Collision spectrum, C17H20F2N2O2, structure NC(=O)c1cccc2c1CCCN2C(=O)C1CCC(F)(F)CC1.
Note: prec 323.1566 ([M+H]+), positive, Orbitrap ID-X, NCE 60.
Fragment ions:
  79.054 (51) = C6H7+
  95.049 (7) = C6H7O+
  99.060 (100) = C6H8F+
  106.065 (78) = C7H8N+
  132.080 (12) = C9H10N+
  134.096 (72) = C9H12N+
  146.096 (6) = C10H12N+
  160.075 (22) = C10H10NO+
  175.050 (9) = C9H7N2O2+
  186.055 (6) = C11H8NO2+
  188.107 (20) = C12H14NO+
  231.113 (6) = C13H15N2O2+
